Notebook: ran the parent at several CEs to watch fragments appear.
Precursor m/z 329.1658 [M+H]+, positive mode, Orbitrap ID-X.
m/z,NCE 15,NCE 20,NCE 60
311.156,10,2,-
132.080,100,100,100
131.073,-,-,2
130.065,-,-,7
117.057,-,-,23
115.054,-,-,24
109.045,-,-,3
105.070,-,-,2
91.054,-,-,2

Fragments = 311.156 C19H20FN2O+, 132.080 C9H10N+, 117.057 C8H7N+, 115.054 C9H7+
Formula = C19H21FN2O2
Smiles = CC(Cc1ccccc1F)NC(=O)NC1Cc2ccccc2C1O
